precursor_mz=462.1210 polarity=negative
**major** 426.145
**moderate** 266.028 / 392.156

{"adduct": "[M+Cl]-", "candidate_formulas": "C18H23F6N3S (-0.2 ppm), C11H24F3N5O9 (-2.4 ppm), C13H27F2NO12 (+3.4 ppm), C25H21N3O4 (-3.8 ppm); 93 CHNOPSFCl formulas within 5 ppm", "formula": "C18H23F6N3S", "fragments": "426.145 C18H22F6N3S-", "smiles": "CN(C)C1CCCCC1NC(=S)NCc1cc(C(F)(F)F)cc(C(F)(F)F)c1", "instrument": "Orbitrap ID-X", "collision_energy": "NCE 30"}
